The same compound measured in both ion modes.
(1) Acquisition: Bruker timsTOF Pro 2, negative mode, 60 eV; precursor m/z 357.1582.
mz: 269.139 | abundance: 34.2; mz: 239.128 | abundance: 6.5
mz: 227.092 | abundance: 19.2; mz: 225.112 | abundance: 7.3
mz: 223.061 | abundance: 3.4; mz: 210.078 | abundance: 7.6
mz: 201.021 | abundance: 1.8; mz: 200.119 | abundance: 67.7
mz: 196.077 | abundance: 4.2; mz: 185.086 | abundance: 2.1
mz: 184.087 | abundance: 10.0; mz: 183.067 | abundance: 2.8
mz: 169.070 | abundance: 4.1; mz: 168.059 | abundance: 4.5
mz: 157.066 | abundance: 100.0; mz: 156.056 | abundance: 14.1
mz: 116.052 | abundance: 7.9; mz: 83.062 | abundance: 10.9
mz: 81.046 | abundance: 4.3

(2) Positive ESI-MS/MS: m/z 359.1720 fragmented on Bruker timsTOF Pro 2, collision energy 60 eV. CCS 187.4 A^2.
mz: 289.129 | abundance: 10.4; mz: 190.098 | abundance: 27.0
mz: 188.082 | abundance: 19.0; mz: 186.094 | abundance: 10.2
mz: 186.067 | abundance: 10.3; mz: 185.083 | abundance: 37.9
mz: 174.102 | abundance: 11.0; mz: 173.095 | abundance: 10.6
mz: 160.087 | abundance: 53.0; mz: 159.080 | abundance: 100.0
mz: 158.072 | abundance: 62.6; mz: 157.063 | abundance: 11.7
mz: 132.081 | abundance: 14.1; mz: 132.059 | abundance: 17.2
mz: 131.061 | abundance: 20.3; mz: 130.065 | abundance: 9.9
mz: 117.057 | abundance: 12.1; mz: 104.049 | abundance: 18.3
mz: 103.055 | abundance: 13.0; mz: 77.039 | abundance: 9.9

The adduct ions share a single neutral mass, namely 358.1655 from 357.1582 as [M-H]-; 358.1647 from 359.1720 as [M+H]+.
Chemical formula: C18H22N4O4. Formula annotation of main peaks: from the [M-H]- precursor, 269.139 C15H17N4O-, 227.092 C12H11N4O-, 200.119 C12H14N3-, 184.087 C11H10N3-, 156.056 C9H6N3-. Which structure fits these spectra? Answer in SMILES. CC(C)n1ncc2c(C(=O)N3CCOC(C(=O)O)C3)cc(C3CC3)nc21.
